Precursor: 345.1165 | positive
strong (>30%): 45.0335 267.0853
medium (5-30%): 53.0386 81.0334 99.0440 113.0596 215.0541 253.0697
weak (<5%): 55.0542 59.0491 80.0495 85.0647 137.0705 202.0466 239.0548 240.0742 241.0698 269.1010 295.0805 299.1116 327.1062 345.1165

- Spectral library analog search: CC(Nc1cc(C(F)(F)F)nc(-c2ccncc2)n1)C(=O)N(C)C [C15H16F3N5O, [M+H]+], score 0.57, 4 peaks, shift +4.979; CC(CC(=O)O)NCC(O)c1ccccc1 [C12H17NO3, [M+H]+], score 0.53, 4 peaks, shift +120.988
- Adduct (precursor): [M+H]+
- If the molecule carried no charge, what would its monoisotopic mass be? 344.1096
- Based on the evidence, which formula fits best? C14H15F3N4O3
- Composition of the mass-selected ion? C14H16F3N4O3+
- 2D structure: COCC1(C(=O)O)CCN(c2nccn3nc(C(F)(F)F)cc23)C1
- Instrument: Orbitrap ID-X
- Collision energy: NCE 45%
